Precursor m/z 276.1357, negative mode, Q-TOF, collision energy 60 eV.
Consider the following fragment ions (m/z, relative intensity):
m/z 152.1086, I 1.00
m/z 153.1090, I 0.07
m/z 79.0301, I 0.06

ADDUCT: [M-H]-
CANDIDATE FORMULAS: C14H19N3O3 (+1.2 ppm), C12H16FN7 (-7.7 ppm), C14H19F4N (-8.6 ppm); 11 CHNOPSFCl formulas within 10 ppm
FORMULA: C14H19N3O3
FRAGMENTS: 152.1086 C9H14NO-, 79.0301 C4H3N2-
SMILES: O=C(O)Cn1ccc(NC(=O)CC2CC3CCC2C3)n1
